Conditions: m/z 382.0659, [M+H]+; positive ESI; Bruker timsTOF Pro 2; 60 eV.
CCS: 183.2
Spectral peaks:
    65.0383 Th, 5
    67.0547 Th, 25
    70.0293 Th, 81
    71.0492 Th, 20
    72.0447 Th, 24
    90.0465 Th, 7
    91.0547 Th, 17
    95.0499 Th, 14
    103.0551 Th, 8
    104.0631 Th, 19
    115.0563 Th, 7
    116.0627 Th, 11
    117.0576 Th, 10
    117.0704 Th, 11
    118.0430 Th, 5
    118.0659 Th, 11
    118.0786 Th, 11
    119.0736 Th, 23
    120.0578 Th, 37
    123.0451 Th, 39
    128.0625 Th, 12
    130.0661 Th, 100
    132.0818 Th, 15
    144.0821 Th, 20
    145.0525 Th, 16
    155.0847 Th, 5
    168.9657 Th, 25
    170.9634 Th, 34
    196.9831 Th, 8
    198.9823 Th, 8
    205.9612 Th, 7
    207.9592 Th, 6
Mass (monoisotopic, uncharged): 381.0576. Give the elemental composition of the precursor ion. C17H21BrNO4+. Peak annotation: 168.9657 C7H6Br+, 130.0661 C9H8N+, 123.0451 C7H7O2+, 120.0578 C8H8O+, 119.0736 C8H9N+, 72.0447 C3H6NO+, 70.0293 C3H4NO+, 67.0547 C5H7+. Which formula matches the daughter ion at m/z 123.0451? C7H7O2+. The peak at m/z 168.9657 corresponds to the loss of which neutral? C10H15NO4. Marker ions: 91.0547 = benzyl/tropylium. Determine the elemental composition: C17H20BrNO4. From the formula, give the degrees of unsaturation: 8. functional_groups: carboxylic acid, amide, benzene ring, morpholine, aryl bromide. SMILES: O=C(O)CC1(CC(=O)N2CCOC(c3ccc(Br)cc3)C2)CC1.
